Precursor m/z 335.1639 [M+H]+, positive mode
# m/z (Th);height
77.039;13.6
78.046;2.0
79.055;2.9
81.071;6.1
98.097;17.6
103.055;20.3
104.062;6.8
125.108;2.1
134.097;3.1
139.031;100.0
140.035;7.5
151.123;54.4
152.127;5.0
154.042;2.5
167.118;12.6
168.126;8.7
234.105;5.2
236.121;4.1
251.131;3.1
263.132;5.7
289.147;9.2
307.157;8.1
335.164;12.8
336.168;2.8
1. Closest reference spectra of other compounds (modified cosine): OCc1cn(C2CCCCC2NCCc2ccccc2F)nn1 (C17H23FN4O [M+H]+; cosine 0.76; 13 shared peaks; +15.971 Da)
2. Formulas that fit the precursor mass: C17H23ClN4O (+1.7 ppm), C19H23FO4 (-4.2 ppm), C14H27ClN4OS (-8.3 ppm); 47 CHNOPSFCl formulas within 10 ppm
3. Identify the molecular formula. C17H23ClN4O
4. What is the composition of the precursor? C17H24ClN4O+
5. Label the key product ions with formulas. 236.121 C14H19ClN+, 234.105 C14H17ClN+, 139.031 C8H8Cl+, 134.097 C9H12N+, 103.055 C8H7+, 98.097 C6H12N+, 81.071 C6H9+, 77.039 C6H5+
6. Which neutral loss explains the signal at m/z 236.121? C3H5N3O
7. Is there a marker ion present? 77.039 = phenyl
8. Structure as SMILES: Cc1ccc(CNC2CCCCC2n2cc(CO)nn2)cc1Cl
9. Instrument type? Bruker timsTOF Pro 2
10. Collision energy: 20/40/60 eV combined
11. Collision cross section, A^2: 184.9
